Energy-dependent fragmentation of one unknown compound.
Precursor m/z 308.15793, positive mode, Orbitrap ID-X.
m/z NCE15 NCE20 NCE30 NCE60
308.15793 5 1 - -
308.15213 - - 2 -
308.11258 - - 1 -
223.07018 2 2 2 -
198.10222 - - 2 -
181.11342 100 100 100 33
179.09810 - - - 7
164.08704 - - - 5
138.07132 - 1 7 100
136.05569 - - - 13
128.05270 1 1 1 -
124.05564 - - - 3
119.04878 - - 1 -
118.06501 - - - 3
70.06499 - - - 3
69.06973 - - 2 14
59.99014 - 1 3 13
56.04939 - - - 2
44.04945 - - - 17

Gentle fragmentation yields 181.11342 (C10H14FN2+) as the main ion, while stronger fragmentation makes 138.07132 (C8H9FN+) the main ion.
Adduct	[M+H]+
Fragments	181.11342 C10H14FN2+; 138.07132 C8H9FN+; 136.05569 C8H7FN+; 69.06973 C5H9+; 59.99014 CH2NS+; 44.04945 C2H6N+
Formula	C16H22FN3S
Smiles	Fc1ccc(N2CCN(C(=S)NC3CCCC3)CC2)cc1
